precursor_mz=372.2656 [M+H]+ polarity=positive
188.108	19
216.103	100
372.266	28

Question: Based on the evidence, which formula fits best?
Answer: C22H33N3O2
Question: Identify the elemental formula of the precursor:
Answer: C22H34N3O2+
Question: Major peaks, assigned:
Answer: 216.103 C13H14NO2+; 188.108 C12H14NO+
Question: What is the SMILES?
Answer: CN(C)CCC1CCN(C(=O)C2CCCCN2C(=O)c2ccccc2)CC1
Question: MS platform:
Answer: Bruker timsTOF Pro 2
Question: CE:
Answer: 20 eV
Question: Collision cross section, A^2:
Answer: 186.2
